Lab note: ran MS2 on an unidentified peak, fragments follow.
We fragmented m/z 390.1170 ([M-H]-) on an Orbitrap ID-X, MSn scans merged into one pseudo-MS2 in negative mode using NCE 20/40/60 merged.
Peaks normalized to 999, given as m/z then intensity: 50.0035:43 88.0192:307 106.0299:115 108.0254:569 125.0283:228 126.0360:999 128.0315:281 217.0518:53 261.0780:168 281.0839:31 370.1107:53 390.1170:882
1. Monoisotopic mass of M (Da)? 391.1245
2. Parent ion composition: C21H14F2N5O-
3. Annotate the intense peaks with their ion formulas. 128.0315 C6H4F2N-; 108.0254 C6H3FN-; 88.0192 C6H2N-
4. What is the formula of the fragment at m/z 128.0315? C6H4F2N-
5. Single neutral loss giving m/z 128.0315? C15H10N4O
6. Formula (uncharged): C21H15F2N5O
7. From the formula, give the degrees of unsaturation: 16
8. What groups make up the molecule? ketone, aniline nitrogen, benzene ring, pyridine, pyrimidine, aryl fluoride
9. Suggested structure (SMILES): Nc1ccc(F)c(C(=O)c2c[nH]c3ncc(-c4cnc(C5CC5)nc4)cc23)c1F
